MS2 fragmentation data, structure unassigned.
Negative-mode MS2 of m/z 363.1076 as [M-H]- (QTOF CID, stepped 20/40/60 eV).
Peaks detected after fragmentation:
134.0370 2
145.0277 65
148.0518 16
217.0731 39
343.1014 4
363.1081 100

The [M-H]- assignment implies a neutral mass of 363.1076 + 1.0073 = 364.1149 Da.
Elemental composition C17H15F3N4O2 (+0.5 ppm, RDBE 11), picked from 114 formulas within 10 ppm.
Interpreting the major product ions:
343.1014 C17H13F2N4O2-, loss of hydrogen fluoride (FH)
217.0731 C10H9N4O2-, loss of C7H5F3
148.0518 C7H6N3O-, loss of C10H8F3NO
145.0277 C7H4F3-, loss of C10H10N4O2
Correct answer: O=C1CN(c2ccc(NC(=O)c3ccccc3C(F)(F)F)cn2)CCN1 with formula C17H15F3N4O2
